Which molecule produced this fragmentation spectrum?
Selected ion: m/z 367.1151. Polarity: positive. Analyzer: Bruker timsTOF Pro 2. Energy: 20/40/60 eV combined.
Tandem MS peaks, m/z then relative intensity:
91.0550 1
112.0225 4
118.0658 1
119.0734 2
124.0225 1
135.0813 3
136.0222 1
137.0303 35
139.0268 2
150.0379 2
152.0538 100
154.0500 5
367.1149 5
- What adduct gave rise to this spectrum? [M+H]+
- What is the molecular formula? C17H22N2O3S2
- Identify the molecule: 4-methoxy-2,5-dimethyl-N-[1-(4-methyl-1,3-thiazol-2-yl)cyclobutyl]benzene-1-sulfonamide
- What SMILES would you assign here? COc1cc(C)c(S(=O)(=O)NC2(c3nc(C)cs3)CCC2)cc1C
